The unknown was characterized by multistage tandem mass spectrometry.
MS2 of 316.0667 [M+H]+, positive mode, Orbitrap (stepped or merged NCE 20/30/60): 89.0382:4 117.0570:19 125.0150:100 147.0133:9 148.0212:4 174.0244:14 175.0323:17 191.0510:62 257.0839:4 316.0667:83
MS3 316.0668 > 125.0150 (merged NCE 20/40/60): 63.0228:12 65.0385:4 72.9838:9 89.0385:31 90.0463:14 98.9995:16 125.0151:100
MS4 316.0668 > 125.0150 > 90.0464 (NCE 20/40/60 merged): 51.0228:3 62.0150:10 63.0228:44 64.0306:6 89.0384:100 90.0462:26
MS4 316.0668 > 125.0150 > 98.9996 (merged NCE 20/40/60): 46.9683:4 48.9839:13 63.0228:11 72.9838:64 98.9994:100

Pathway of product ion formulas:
C16H15ClN3S+ -(C9H9N3S)-> C7H6Cl+ -(Cl)-> C7H6+
C16H15ClN3S+ -(C9H9N3S)-> C7H6Cl+ -(C2H2)-> C5H4Cl+
1. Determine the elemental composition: C16H14ClN3S
2. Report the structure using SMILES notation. Nn1cc(-c2ccccc2)nc1SCc1ccccc1Cl
